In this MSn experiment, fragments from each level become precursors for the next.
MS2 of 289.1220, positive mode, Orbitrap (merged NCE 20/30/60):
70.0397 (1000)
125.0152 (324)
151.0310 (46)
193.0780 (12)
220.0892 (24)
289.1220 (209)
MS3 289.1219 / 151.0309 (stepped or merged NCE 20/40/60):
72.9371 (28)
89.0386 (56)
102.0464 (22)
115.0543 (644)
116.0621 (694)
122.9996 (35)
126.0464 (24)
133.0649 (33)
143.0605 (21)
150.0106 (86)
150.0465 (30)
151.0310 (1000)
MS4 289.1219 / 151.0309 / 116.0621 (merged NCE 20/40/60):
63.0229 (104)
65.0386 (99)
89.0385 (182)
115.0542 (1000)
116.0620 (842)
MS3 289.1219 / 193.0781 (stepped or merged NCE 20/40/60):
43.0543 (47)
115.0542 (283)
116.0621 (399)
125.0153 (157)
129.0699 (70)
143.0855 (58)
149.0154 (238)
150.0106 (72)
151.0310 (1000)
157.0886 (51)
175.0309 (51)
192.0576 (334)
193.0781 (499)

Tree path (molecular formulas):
C15H18ClN4+, minus C3H4N4 gives C12H14Cl+
adduct	[M+H]+
formula	C15H17ClN4
class	Halobenzenes
name	Myclobutanil
smiles	CCCCC(C#N)(Cn1cncn1)c1ccc(Cl)cc1
